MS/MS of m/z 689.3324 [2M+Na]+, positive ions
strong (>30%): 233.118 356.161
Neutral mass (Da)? 333.1713. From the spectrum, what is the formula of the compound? C15H20FN7O. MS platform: Bruker timsTOF Pro 2. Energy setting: 40 eV. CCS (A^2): 238.4.
